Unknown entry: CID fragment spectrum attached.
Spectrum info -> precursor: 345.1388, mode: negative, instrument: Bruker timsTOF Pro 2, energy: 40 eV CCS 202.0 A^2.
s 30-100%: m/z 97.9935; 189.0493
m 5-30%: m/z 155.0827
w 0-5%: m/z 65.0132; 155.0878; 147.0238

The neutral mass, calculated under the [M-H]- assumption, is 345.1388 + 1.0073 = 346.1461 Da.
67 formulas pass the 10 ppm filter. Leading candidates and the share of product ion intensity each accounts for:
C17H22N4O2S -0.8 ppm, 100%
C12H23ClN8S +1.7 ppm, 99%
C10H19FN10OS +3.7 ppm, 100%
C18H23N2O3P +4.2 ppm, 100%
Peak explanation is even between C17H22N4O2S and C18H23N2O3P. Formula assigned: C17H22N4O2S (-0.8 ppm, RDBE 9).
Assign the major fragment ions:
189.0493 C10H9N2S-, loss of C7H12N2O2
155.0827 C7H11N2O2-, loss of C10H10N2S
97.9935 C3H2N2S-, loss of C14H19N2O2
Product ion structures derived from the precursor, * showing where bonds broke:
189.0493 *Nc1nc(Cc2ccccc2)cs1
155.0827 *C(=O)NCC(C)(C)C(=O)NC
97.9935 *Nc1nc(*)cs1
Structure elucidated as CNC(=O)C(C)(C)CNC(=O)Nc1nc(Cc2ccccc2)cs1; its formula is C17H22N4O2S.
